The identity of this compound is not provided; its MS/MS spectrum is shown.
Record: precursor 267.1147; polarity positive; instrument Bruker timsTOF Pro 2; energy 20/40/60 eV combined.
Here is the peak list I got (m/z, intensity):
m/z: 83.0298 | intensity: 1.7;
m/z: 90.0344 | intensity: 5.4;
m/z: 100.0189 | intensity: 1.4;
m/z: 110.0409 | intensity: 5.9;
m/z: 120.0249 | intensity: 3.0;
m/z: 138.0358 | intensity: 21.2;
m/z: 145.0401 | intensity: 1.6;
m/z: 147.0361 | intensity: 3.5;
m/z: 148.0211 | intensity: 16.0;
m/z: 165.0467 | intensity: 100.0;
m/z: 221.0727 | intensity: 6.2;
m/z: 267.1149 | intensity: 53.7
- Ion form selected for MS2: [M+H]+
- Mass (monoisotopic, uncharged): 266.1067
- Which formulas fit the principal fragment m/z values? 221.0727 C11H10FN2O2+, 165.0467 C8H6FN2O+, 148.0211 C8H3FNO+, 147.0361 C8H4FN2+
- Peak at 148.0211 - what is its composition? C8H3FNO+
- Which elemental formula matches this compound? C13H15FN2O3
- What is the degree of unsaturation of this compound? 7
- Structure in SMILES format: CCOCC(O)Cn1cnc2cccc(F)c2c1=O
